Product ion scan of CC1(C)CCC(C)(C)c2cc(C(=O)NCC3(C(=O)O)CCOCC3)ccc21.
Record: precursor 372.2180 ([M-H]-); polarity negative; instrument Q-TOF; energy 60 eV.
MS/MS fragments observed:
230.1550 100
129.0560 16
231.1624 8
231.1520 3
Ion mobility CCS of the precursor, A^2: 201.3
